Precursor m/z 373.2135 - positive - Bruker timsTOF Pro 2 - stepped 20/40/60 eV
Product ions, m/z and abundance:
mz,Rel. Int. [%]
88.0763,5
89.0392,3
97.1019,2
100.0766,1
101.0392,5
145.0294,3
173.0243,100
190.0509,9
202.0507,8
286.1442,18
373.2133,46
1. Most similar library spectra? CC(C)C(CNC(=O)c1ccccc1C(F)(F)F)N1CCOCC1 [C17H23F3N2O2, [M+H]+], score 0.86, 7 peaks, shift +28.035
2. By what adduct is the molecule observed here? [M+H]+
3. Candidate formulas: C18H29FN2O5 (+0.5 ppm), C21H28N2O4 (+3.5 ppm), C16H28F4N2O3 (+7.0 ppm), C12H27F3N8S (+8.3 ppm), C15H33FN2O5S (-8.6 ppm); 57 CHNOPSFCl formulas within 10 ppm
4. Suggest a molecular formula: C21H28N2O4
5. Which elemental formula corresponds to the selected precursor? C21H29N2O4+
6. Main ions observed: 286.1442 C17H20NO3+; 190.0509 C10H8NO3+; 173.0243 C10H5O3+
7. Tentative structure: CCC(CC)C(CNC(=O)c1cc2ccccc2oc1=O)N1CCOCC1
